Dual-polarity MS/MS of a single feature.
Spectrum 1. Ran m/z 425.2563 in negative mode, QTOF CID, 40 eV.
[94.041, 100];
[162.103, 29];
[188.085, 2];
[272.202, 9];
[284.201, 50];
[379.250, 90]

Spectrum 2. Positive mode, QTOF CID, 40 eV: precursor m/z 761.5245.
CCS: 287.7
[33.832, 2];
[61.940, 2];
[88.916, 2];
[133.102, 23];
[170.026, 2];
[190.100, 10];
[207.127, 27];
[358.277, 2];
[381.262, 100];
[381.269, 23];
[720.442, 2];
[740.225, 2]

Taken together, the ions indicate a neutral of 380.2581 from 425.2563 as [M+HCOO]-, 380.2586 from 761.5245 as [2M+H]+.
1. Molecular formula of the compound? C23H32N4O
2. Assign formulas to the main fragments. from the [M+HCOO]- precursor, 379.250 C23H31N4O-; 284.201 C19H26NO-; 272.202 C18H26NO-; 162.103 C9H12N3-; 94.041 C4H4N3-
3. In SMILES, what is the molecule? CC(C)c1ccc(C(NC(=O)C2CCN(c3cnccn3)CC2)C(C)C)cc1
